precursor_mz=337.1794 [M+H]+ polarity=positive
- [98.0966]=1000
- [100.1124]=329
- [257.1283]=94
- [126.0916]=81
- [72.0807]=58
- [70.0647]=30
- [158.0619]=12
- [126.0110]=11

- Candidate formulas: C20H26F2S (-0.6 ppm), C17H25ClN4O (+1.3 ppm), C13H26FN4O3P (-1.6 ppm), C15H30ClN2O2P (-3.6 ppm), C12H22F6N4 (-8.2 ppm); 40 CHNOPSFCl formulas within 10 ppm
- Give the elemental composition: C17H25ClN4O
- Predicted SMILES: CCN(CC(=O)N1CCN(Cc2ccc(Cl)cn2)CC1)C1CC1
- Which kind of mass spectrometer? Bruker timsTOF Pro 2
- CE: 40 eV
- CCS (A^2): 187.8
